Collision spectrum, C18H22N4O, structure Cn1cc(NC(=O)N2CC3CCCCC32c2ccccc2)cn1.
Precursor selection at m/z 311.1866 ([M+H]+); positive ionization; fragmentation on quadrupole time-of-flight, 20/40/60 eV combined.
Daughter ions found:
[124.0512:100, 153.0777:14, 311.1871:7, 129.0704:6, 91.0547:5, 171.1175:4, 96.0561:4, 141.0773:4, 81.0456:3, 128.0627:2, 188.1442:2]
Collision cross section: 171.9
